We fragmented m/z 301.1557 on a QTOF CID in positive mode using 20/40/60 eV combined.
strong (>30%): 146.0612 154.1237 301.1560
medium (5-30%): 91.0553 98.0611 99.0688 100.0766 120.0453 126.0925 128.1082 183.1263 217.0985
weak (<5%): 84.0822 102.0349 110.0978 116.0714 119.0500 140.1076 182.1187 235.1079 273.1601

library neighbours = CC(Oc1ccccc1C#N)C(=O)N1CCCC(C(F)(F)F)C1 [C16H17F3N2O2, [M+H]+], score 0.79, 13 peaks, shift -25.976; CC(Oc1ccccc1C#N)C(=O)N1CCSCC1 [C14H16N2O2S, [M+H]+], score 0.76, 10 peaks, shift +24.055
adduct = [M+H]+
formula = C17H20N2O3
fragments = 217.0985 C12H13N2O2+; 154.1237 C9H16NO+; 146.0612 C9H8NO+
smiles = CC(Oc1ccccc1C#N)C(=O)N1CCOC2CCCC21
